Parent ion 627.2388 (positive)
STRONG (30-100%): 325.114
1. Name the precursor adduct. [2M+Na]+
2. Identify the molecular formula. C14H17F3N2O2
3. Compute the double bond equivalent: 6
4. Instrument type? Bruker timsTOF Pro 2
5. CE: 20 eV
6. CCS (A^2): 229.6
